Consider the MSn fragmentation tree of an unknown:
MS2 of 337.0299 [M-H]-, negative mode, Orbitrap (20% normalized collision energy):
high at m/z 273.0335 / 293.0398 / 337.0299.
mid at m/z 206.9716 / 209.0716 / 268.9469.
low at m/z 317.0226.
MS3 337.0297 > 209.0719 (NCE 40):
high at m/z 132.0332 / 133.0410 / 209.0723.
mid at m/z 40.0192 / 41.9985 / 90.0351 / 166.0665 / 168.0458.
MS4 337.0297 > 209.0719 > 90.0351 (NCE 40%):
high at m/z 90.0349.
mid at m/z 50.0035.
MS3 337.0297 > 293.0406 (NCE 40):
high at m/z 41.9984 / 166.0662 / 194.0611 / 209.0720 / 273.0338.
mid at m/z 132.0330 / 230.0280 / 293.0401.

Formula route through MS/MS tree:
C14H10FN2O5S- -(CO2)-> C13H10FN2O3S-
{"formula": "C14H11FN2O5S", "smiles": "NC(=O)c1ccccc1NS(=O)(=O)c1ccc(C(=O)O)cc1F"}
